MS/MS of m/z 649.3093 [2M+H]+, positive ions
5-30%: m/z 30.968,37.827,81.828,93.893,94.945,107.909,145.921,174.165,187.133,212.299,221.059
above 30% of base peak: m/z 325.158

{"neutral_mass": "324.1508", "formula": "C16H24N2O3S", "name": "N-(1-benzoylpiperidin-4-yl)butane-1-sulfonamide", "smiles": "CCCCS(=O)(=O)NC1CCN(C(=O)c2ccccc2)CC1", "instrument": "Bruker timsTOF Pro 2", "collision_energy": "40 eV", "ccs": "233.9"}
